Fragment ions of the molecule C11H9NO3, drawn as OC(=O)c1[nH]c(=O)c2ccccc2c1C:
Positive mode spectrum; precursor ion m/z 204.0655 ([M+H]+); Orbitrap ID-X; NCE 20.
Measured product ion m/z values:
Large, above 30% of base peak: 176.0709 [C10H10NO2+], 204.0658 [C11H10NO3+]
Medium, 5-30%: 158.0602 [C10H8NO+], 186.0553 [C11H8NO2+]
